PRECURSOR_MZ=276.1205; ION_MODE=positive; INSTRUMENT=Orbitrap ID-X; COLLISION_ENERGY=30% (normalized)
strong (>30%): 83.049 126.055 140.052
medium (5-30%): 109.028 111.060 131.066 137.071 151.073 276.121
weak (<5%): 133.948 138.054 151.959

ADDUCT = [M+H]+
FORMULA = C13H16F3NO2
SMILES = Cc1cc(C(=O)NC2CCC(C(F)(F)F)CC2)co1
